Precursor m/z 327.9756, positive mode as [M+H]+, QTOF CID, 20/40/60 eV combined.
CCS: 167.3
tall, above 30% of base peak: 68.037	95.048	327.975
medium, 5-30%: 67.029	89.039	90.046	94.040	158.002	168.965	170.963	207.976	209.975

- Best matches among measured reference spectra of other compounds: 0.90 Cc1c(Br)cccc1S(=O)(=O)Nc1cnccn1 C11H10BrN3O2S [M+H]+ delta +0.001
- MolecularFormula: C11H10BrN3O2S
- Substructures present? sulfonamide; benzene ring; aryl bromide
- Annotation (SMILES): Cc1cc(Br)ccc1S(=O)(=O)Nc1cnccn1
